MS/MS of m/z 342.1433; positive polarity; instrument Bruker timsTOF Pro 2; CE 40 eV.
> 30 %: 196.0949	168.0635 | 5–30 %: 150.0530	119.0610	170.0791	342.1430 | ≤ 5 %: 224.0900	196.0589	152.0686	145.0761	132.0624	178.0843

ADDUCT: [M+H]+
FORMULA: C16H18F3N3O2
SMILES: CC(C(=O)N1CCC(O)(C(F)(F)F)CC1)n1cnc2ccccc21
